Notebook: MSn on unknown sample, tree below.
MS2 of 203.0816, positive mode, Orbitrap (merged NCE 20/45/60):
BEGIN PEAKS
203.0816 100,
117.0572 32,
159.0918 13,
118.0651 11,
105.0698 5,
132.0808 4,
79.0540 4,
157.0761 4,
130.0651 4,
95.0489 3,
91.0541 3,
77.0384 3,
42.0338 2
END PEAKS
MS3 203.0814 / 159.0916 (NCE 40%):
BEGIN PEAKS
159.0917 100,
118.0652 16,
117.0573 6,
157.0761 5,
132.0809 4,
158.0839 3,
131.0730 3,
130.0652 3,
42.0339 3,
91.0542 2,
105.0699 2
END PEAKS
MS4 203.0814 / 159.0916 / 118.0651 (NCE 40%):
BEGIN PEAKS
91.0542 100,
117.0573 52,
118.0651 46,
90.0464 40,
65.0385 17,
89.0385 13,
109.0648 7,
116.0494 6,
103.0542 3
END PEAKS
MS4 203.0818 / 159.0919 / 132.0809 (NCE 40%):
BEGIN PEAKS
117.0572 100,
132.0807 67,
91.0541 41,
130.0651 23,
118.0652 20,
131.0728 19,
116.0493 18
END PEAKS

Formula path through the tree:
C11H11N2O2+, minus CO2 gives C10H11N2+, minus C2H3N gives C8H8N+
C11H11N2O2+, minus CO2 gives C10H11N2+, minus CHN gives C9H10N+
Adduct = [M+H]+
Formula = C11H10N2O2
Name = 4-(1H-imidazol-1-yl)-2-methylbenzoic acid
Smiles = Cc1cc(-n2ccnc2)ccc1C(=O)O
